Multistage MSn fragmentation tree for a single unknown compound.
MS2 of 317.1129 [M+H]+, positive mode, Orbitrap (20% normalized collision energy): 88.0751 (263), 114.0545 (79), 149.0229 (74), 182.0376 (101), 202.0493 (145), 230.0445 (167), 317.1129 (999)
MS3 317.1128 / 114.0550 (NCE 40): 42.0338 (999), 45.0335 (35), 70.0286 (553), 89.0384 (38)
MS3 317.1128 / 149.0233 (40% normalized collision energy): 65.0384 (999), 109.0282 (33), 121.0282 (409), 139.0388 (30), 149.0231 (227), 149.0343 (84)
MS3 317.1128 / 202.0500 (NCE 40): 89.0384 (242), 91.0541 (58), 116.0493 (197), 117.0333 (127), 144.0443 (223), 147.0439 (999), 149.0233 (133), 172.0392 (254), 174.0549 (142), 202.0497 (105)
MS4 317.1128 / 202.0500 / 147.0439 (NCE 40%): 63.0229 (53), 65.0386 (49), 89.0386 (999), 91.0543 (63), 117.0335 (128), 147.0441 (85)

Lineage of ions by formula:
C16H17N2O5+, minus C11H9NO3 gives C5H8NO2+
C16H17N2O5+, minus C5H9NO2 gives C11H8NO3+, minus C2HNO gives C9H7O2+
1. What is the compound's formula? C16H16N2O5
2. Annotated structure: c1(-c2ccc3c(c2)OCO3)cc(CC(=O)N2CCOCC2)no1
